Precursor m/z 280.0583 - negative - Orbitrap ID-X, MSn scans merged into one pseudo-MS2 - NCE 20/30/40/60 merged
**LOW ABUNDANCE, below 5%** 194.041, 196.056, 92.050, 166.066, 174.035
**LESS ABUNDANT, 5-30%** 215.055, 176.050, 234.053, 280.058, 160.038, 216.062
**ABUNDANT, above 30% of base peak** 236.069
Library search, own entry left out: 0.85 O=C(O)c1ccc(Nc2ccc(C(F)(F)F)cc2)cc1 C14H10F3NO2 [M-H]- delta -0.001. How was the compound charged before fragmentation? [M-H]-. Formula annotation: C14H10F3NO2. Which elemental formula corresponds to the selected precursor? C14H9F3NO2-. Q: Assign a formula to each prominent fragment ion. 236.069 C13H9F3N-; 215.055 C13H7F2N-; 176.050 C13H6N-. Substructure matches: carboxylic acid, aniline nitrogen, benzene ring, trifluoromethyl. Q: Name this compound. flufenamic acid. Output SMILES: O=C(O)c1ccccc1Nc1cccc(C(F)(F)F)c1.
